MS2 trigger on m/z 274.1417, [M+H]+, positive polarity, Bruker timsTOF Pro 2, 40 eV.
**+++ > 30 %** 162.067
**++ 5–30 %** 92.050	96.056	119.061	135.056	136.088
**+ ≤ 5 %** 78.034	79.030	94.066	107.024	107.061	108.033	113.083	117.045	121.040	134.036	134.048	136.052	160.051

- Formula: C12H15N7O
- Report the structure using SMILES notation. n1c[nH]nc1C(C)NC(=O)Nc1ccc(C2CC2)nn1
